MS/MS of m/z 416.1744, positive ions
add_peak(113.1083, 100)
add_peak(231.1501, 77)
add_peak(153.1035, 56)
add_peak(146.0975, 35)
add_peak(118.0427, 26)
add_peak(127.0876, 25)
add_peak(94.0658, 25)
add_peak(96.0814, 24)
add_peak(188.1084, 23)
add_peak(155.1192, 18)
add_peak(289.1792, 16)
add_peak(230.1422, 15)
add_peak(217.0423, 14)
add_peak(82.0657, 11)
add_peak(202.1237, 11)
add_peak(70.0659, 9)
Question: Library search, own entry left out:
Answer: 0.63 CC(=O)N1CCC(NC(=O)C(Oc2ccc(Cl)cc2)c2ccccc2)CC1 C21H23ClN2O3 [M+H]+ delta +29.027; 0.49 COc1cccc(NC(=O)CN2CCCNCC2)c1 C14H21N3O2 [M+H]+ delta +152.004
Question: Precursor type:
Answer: [M+H]+
Question: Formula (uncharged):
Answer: C22H26ClN3O3
Question: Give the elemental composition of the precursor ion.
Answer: C22H27ClN3O3+
Question: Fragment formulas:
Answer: 231.1501 C14H19N2O+; 153.1035 C8H13N2O+; 146.0975 C10H12N+; 127.0876 C6H11N2O+; 113.1083 C6H13N2+
Question: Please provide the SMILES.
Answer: CNC(=O)CN1CCC(NC(=O)C(Oc2ccc(Cl)cc2)c2ccccc2)CC1
Question: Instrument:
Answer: Bruker timsTOF Pro 2
Question: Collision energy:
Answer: 40 eV
Question: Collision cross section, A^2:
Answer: 207.1
